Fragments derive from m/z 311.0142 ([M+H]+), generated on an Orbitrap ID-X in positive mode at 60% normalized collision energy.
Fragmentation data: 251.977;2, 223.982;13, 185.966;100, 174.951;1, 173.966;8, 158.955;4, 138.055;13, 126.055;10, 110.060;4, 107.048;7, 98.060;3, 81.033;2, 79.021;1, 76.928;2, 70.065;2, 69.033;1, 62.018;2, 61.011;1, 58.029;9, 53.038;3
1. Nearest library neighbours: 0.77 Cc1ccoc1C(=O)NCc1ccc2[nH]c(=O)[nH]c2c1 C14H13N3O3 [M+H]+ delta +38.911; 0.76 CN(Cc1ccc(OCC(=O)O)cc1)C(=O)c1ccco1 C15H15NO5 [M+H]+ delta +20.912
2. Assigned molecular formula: C11H11BrN4O2
3. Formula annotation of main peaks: 223.982 C8H7BrN3+, 185.966 C5H5BrN3+, 138.055 C7H8NO2+
4. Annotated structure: n1cc(Br)cnc1N1CC2C(=O)N(C)C(=O)C2C1
